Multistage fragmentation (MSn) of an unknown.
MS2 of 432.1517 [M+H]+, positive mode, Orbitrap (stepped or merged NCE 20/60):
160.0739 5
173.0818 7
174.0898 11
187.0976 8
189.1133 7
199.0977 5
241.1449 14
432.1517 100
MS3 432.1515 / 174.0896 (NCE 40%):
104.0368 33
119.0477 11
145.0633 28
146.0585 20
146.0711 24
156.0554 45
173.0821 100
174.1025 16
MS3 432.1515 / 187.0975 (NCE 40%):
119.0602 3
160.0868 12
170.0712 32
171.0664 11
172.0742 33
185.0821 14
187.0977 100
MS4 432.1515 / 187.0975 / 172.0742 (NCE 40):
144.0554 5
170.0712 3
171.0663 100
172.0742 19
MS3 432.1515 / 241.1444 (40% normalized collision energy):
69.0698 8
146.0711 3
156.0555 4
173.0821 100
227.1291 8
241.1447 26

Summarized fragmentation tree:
C20H26N5O2S2+, minus C11H16NO2S2 gives C9H10N4+
C20H26N5O2S2+, minus C10H15NO2S2 gives C10H11N4+, minus CH3 gives C9H8N4+
C20H26N5O2S2+, minus C6H9NO2S2 gives C14H17N4+
{"formula": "C20H25N5O2S2", "class": "Pyridines and derivatives", "smiles": "C1CCCC1NC1=Nc2ncccc2NC12CCCN(S(=O)(=O)c1cccs1)C2", "name": "(Chimeric precursor selection)"}
